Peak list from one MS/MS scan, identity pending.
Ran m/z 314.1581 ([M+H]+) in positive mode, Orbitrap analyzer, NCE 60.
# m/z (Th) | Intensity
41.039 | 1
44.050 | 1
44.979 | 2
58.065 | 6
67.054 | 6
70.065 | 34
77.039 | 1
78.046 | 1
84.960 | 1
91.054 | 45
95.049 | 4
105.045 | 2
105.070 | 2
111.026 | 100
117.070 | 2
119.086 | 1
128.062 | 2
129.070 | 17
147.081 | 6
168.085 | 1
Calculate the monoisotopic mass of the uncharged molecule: 313.1500. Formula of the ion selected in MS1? C19H24NOS+. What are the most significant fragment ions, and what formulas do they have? 129.070 C10H9+; 111.026 C6H7S+; 91.054 C7H7+; 70.065 C4H8N+; 58.065 C3H8N+. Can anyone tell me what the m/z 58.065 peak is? C3H8N+. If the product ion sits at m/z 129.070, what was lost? C9H15NOS. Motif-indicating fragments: 91.054 = benzyl/tropylium. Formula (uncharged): C19H23NOS. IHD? 9. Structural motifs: amide; benzene ring; thiophene. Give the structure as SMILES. c1cccc(CCCC(=O)N(CCc2cccs2)C2CC2)c1.
